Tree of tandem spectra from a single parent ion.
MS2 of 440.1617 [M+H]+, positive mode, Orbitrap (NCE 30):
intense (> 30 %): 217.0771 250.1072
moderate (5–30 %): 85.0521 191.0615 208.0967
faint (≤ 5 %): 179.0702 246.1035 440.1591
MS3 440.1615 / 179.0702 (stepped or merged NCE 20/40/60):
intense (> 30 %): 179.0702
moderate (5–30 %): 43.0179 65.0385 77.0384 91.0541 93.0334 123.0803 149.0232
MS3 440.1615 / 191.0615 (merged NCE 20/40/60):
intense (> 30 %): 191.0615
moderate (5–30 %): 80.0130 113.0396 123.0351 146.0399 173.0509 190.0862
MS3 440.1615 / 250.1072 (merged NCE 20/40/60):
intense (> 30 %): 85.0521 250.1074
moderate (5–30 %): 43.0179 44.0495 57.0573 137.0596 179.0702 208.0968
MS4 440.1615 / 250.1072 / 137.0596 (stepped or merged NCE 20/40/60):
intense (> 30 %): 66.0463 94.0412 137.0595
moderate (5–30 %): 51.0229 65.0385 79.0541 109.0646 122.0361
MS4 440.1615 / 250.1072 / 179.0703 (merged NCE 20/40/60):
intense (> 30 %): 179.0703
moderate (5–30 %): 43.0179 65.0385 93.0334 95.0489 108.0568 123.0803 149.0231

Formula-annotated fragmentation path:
C23H23FN3O5+, minus C13H12FN3O2 gives C10H11O3+
C23H23FN3O5+, minus C13H15NO4 gives C10H8FN2O+
C23H23FN3O5+, minus C10H7FN2O gives C13H16NO4+, minus C5H7NO2 gives C8H9O2+
C23H23FN3O5+, minus C10H7FN2O gives C13H16NO4+, minus C3H5NO gives C10H11O3+
{"formula": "C23H22FN3O5", "smiles": "COc1cc(C(C)=O)ccc1OCC(=O)NCCn1nc(-c2ccc(F)cc2)ccc1=O"}
